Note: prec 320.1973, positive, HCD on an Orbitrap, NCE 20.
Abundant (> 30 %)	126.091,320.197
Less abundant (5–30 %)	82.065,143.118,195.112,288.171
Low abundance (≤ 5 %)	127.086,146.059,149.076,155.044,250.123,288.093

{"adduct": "[M+H]+", "fragments": "288.171 C16H22N3O2+; 195.112 C10H15N2O2+; 143.118 C7H15N2O+; 126.091 C7H12NO+; 82.065 C5H8N+", "formula": "C17H25N3O3", "smiles": "COC(C)C(=O)Nc1cccc(NC(=O)CCC2CCNC2)c1"}
